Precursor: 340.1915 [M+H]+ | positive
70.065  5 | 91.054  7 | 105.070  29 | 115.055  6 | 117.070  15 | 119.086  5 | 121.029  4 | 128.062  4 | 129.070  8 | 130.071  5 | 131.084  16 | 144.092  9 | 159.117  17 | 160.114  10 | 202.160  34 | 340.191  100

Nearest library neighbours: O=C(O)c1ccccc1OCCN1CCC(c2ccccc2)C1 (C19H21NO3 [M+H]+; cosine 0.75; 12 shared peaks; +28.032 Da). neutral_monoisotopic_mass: 339.1834. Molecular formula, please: C21H25NO3. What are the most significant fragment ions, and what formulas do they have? 202.160 C14H20N+; 159.117 C12H15+; 131.084 C10H11+; 117.070 C9H9+; 105.070 C8H9+. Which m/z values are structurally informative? 91.054 = benzyl/tropylium; 70.065 = pyrrolinium (proline/pyrrolidine immonium). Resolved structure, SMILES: c1(OCCN2CC(c3ccccc3C)CC2C)ccccc1C(=O)O. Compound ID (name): 2-{2-[2-methyl-4-(2-methylphenyl)pyrrolidin-1-yl]ethoxy}benzoic acid. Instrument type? Bruker timsTOF Pro 2. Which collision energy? 20/40/60 eV combined. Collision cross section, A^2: 181.1.
